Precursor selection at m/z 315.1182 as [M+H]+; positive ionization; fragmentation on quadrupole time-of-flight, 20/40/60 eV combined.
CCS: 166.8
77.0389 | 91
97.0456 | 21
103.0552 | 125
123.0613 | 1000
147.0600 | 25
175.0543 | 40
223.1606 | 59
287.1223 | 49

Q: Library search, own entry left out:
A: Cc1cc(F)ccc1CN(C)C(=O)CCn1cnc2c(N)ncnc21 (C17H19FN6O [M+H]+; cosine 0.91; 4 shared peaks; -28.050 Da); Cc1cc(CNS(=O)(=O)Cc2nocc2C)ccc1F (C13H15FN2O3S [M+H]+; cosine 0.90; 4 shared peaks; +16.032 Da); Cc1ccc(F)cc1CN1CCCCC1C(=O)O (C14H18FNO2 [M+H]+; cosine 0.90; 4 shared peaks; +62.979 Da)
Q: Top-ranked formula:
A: C14H19FN2O3S
Q: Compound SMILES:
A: CCC1C(=O)NCCN1S(=O)(=O)Cc1ccc(C)cc1F
